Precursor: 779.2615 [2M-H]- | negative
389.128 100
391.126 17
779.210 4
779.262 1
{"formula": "C20H23ClN2O4", "fragments": "389.128 C20H22ClN2O4-", "rdbe": "10", "instrument": "Bruker timsTOF Pro 2", "collision_energy": "20 eV", "ccs": "267.2"}
